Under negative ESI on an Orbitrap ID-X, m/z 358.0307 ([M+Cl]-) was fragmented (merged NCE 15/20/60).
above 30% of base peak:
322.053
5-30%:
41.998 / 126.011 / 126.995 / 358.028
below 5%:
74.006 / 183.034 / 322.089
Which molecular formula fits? C13H14ClN5OS. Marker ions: 41.998 = cyanate. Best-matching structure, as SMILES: Cc1nnc(N2CC(NC(=O)Nc3cccc(Cl)c3)C2)s1.
